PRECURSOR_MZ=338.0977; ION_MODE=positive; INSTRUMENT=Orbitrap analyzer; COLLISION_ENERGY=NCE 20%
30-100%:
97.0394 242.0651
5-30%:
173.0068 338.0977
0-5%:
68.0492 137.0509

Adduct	[M+H]+
Formula	C15H16FN3O3S
Smiles	Cc1cc(F)ccc1S(=O)(=O)N1CCC(Oc2ccncn2)C1
